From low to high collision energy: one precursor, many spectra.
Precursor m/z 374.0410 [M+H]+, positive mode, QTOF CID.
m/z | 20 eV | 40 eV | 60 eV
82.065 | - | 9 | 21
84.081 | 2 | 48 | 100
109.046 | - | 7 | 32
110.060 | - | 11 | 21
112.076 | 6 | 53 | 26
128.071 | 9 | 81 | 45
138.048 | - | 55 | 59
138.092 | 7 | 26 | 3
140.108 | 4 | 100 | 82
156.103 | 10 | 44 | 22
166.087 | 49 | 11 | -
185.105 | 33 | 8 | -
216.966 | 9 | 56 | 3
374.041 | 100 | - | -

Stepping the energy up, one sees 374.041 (C15H18BrFNO4+) lose its lead to 84.081 (C5H10N+).
Question: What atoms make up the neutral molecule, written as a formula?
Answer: C15H17BrFNO4
Question: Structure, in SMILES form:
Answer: CC(Oc1ccc(F)cc1Br)C(=O)N1CCCC(C(=O)O)C1
